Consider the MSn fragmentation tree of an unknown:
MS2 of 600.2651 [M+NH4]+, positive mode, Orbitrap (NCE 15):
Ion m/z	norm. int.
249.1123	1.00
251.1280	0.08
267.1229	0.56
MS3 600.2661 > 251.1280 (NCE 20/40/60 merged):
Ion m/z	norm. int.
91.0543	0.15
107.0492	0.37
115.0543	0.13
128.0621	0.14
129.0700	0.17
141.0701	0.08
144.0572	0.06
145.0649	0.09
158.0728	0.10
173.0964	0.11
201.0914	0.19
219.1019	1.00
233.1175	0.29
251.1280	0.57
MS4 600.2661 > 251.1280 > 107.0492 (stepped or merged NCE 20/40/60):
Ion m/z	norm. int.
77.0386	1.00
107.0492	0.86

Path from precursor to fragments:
C28H42NO13+ -(C14H23NO9)-> C14H19O4+ -(C7H12O3)-> C7H7O+
Formula: C28H38O13
Class: Lignans, neolignans and related compounds / Lignan glycosides
Np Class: Shikimates and Phenylpropanoids > Lignans > Arylnaphthalene and aryltetralin lignans
Smiles: C1(CO)OC(OCC2C(CO)Cc3cc(OC)c(O)c(OC)c3C2c2cc(OC)c(O)c(OC)c2)C(O)C(O)C1O
Name: (-)-Lyoniresinol 9'-O-glucoside
